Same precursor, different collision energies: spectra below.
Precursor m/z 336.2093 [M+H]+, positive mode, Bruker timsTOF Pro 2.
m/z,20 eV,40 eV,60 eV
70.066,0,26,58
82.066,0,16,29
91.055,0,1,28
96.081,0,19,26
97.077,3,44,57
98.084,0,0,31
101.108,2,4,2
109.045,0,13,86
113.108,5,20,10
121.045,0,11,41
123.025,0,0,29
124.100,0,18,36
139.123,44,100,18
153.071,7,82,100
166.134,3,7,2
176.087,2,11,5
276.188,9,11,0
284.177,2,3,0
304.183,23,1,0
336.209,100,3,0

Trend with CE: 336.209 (C18H27FN3O2+) dominant early, 153.071 (C9H10FO+) dominant late.
1. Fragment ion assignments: 304.183 C17H23FN3O+, 276.188 C16H23FN3+, 176.087 C11H11FN+, 153.071 C9H10FO+, 139.123 C8H15N2+, 124.100 C7H12N2+, 121.045 C8H6F+, 113.108 C6H13N2+
2. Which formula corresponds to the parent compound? C18H26FN3O2
3. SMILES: Fc1ccccc1C(C)(OC)C(=O)N1CC(N2CCN(C)CC2)C1
